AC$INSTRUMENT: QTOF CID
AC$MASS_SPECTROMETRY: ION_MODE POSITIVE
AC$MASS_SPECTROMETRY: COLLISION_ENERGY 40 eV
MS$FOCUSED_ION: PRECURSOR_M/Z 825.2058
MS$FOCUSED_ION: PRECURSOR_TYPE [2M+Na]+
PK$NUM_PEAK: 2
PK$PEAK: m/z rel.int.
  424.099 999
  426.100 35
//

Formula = C21H20FNO4S
Fragments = 424.099 C21H20FNNaO4S+
